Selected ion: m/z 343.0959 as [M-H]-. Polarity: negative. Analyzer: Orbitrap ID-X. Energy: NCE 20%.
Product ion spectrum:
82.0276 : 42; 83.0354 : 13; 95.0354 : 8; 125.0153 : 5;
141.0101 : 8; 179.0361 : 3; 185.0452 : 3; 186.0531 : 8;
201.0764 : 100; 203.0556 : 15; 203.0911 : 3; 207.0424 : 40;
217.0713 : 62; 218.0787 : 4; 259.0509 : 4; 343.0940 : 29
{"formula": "C17H17ClN4O2", "groups": "methoxy, aniline nitrogen, benzene ring, aryl chloride", "smiles": "COc1cccc(CNc2ncn[nH]2)c1OCc1ccc(Cl)cc1"}
